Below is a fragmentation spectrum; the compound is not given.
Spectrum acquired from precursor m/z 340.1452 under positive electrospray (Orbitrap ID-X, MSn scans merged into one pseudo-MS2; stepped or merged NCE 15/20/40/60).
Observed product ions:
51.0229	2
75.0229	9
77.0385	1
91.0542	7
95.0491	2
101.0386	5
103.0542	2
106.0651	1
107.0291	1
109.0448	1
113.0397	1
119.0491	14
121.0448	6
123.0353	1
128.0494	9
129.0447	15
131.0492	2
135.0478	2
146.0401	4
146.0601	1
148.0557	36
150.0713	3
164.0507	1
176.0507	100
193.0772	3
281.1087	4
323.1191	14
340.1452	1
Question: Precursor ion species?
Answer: [M+H]+
Question: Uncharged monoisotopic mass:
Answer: 339.1383
Question: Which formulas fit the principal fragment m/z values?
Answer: 323.1191 C19H16FN2O2+; 176.0507 C10H7FNO+; 148.0557 C9H7FN+; 128.0494 C9H6N+; 119.0491 C8H7O+; 101.0386 C8H5+; 91.0542 C7H7+; 75.0229 C6H3+
Question: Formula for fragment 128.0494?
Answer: C9H6N+
Question: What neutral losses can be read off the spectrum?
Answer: H3N (ammonia) to 323.1191
Question: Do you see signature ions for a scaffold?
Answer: 91.0542 = benzyl/tropylium
Question: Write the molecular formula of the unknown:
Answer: C19H18FN3O2
Question: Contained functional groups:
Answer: amide, benzene ring, indole, aryl fluoride
Question: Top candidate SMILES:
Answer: Cn1cc(C(=O)NC(CC(N)=O)c2ccccc2)c2cc(F)ccc21
